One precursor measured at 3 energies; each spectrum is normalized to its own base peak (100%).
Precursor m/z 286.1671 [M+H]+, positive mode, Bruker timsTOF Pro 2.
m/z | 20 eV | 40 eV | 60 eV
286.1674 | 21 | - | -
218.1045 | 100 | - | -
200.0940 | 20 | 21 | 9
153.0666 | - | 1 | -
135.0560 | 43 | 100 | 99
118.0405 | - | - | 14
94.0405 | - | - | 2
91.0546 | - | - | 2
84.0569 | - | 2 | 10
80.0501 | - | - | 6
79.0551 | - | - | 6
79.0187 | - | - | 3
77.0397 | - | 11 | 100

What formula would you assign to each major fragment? 218.1045 C10H12N5O+; 200.0940 C10H10N5+; 135.0560 C7H7N2O+; 118.0405 C6H4N3+; 84.0569 C3H6N3+
Which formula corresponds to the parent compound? C15H19N5O
Tentative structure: O=C(Nc1ccnn1C1CCCC1)c1cc(C2CC2)[nH]n1
